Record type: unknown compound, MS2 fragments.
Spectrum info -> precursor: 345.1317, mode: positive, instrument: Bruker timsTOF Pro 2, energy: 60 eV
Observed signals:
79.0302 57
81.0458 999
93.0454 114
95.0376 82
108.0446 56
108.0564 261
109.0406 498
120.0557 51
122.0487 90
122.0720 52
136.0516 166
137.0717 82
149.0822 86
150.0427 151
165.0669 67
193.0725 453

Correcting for [M+H]+, the parent compound comes out at 345.1317 - 1.0073 = 344.1244 Da.
The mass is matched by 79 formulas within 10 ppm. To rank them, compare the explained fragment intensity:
C12H17FN6O5 -0.1 ppm, 100%
C13H21N4O5P -1.5 ppm, 100%
C15H16N6O4 +3.3 ppm, 100%
Equal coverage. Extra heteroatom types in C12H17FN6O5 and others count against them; C15H16N6O4 stands (+3.3 ppm, RDBE 11).
Formulas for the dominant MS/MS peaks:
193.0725 C8H9N4O2+, loss of C7H8N2O2
165.0669 C8H9N2O2+, loss of C7H8N4O2
149.0822 C7H9N4+, loss of C8H8N2O4
137.0717 C7H9N2O+, loss of C8H8N4O3
109.0406 C5H5N2O+, loss of C10H12N4O3
108.0446 C6H6NO+, loss of C9H11N5O3
93.0454 C5H5N2+, loss of C10H12N4O4
81.0458 C4H5N2+, loss of C11H12N4O4
79.0302 C4H3N2+, loss of C11H14N4O4
Formula C15H16N6O4 - structure COc1cccc(NC(=O)Cn2cnc3c2c(=O)n(C)c(=O)n3C)n1.
